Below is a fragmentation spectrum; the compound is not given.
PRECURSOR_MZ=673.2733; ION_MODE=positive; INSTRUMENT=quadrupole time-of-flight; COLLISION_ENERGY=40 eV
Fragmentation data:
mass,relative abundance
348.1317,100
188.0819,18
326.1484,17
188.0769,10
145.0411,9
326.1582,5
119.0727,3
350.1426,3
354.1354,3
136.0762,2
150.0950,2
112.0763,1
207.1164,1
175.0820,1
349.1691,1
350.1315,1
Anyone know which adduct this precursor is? [2M+Na]+. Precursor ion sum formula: C36H38N6NaO6+. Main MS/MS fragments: 348.1317 C18H19N3NaO3+, 145.0411 C8H5N2O+, 119.0727 C8H9N+. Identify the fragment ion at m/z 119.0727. C8H9N+. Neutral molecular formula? C18H19N3O3. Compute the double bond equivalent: 11. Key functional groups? amide, nitrile, benzene ring, pyrrolidine. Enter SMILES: CC(Oc1ccc(C#N)cc1)C(=O)N1CCCC1c1cc(C)no1.
